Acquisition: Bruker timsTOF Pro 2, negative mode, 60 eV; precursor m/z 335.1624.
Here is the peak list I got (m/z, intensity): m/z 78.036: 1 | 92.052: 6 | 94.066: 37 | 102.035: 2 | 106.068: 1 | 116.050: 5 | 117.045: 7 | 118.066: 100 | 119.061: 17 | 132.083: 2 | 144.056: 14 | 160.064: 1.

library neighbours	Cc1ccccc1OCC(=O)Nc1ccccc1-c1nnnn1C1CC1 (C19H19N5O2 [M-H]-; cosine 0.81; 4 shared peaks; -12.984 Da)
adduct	[M-H]-
neutral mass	336.1699
formula	C18H20N6O
precursor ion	C18H19N6O-
smiles	Cc1cc(C(=O)Nc2ccc(Cc3nnn[nH]3)cc2)c(C)n1C1CC1
